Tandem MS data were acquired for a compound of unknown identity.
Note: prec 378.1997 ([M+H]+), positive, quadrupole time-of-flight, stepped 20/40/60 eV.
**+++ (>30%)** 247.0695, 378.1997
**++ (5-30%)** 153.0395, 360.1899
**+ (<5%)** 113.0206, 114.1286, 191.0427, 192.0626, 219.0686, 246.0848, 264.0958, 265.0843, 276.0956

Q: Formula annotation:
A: C20H25F2N3O2
Q: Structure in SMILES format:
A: C(O)CC(CCC)CNC(=O)c1nn(-c2ccc(F)c(F)c2)c2c1CCC2
